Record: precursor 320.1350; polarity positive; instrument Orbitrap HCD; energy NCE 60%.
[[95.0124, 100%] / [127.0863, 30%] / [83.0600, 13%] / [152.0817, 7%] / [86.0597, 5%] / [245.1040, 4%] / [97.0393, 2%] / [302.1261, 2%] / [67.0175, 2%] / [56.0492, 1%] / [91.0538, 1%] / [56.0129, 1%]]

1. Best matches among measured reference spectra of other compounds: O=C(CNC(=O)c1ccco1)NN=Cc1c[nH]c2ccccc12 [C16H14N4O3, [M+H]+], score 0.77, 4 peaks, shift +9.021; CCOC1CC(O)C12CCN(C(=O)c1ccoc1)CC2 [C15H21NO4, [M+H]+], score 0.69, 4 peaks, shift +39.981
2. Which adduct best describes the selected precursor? [M+H]+
3. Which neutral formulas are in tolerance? C12H19F2N5OS (-0.4 ppm), C14H17N5O4 (-1.0 ppm), C11H23F2NO5S (+3.8 ppm), C14H20ClF2N3O (+4.5 ppm); 20 CHNOPSFCl formulas within 5 ppm
4. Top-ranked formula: C14H17N5O4
5. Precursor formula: C14H18N5O4+
6. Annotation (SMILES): COc1nc(CNC(=O)c2ccoc2)nc(N2CCOCC2)n1
